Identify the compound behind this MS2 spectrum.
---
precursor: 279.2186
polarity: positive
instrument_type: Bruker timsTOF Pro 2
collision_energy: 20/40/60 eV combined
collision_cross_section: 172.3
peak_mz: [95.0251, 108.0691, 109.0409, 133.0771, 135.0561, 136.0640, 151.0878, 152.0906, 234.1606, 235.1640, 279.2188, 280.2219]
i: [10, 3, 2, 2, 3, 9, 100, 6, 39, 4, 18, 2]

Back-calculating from [M+H]+, 279.2186 - 1.0073 yields a neutral mass of 278.2113 Da.
Of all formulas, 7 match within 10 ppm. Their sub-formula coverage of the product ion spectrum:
C12H27FN4O2 -1.7 ppm, 1%
C15H26N4O +2.4 ppm, 93%
C13H31N2O2P -3.6 ppm, 0%
C14H30O5 +7.2 ppm, 0%
C8H23FN10 +7.9 ppm, 24%
Peak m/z 151.0878 is consistent with C8H11N2O+, a subformula of C15H26N4O but not of C8H23FN10.
Selected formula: C15H26N4O (error +2.4 ppm, RDBE 5).
Fragment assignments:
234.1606 C13H20N3O+, loss of dimethylamine or ethylamine (C2H7N)
151.0878 C8H11N2O+, loss of C7H16N2
136.0640 C7H8N2O+, loss of C8H19N2
108.0691 C6H8N2+, loss of C9H19N2O
95.0251 C4H3N2O+, loss of C11H24N2
Solution: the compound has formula C15H26N4O and SMILES CN(C)C(CNC(=O)c1c[nH]nc1C(C)(C)C)C1CC1.
